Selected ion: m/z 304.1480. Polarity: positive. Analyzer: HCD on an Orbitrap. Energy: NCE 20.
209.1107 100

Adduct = [M+H]+
Candidate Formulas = C16H21N3OS (+0.6 ppm), C15H23ClFNO2 (+1.9 ppm), C13H19F2N3O3 (+4.2 ppm), C10H24Cl2FN5 (+4.8 ppm), C13H19F6N (-4.8 ppm); 14 CHNOPSFCl formulas within 5 ppm
Formula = C16H21N3OS
Fragments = 209.1107 C11H17N2S+
Rdbe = 8
Smiles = c1sc(C)nc1CN1CCCC(COc2ccncc2)C1
